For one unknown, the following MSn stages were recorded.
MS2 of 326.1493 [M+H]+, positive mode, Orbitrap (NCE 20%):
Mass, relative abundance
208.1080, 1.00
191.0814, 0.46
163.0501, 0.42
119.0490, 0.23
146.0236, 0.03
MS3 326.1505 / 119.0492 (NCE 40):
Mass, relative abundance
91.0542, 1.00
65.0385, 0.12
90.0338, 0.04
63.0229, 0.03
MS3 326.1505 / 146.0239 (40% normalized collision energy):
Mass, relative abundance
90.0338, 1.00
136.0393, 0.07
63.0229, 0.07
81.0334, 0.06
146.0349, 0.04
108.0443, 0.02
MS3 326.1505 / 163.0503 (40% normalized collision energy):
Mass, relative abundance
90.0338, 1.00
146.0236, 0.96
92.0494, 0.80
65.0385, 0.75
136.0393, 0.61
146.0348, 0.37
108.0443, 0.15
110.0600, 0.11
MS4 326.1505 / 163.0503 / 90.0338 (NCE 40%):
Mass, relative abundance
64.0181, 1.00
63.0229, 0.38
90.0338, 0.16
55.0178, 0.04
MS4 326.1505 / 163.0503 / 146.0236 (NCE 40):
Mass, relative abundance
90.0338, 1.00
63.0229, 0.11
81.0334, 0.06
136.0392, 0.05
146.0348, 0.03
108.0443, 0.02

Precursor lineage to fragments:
C18H20N3O3+, minus C10H13N3O2 gives C8H7O+
C18H20N3O3+, minus C10H16N2O gives C8H4NO2+
C18H20N3O3+, minus C10H13NO gives C8H7N2O2+, minus C2H3NO2 gives C6H4N+
C18H20N3O3+, minus C10H13NO gives C8H7N2O2+, minus H3N gives C8H4NO2+
- What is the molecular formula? C18H19N3O3
- Structural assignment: CN(C)C(=O)c1cccc(NC(=O)NC2COc3ccccc32)c1
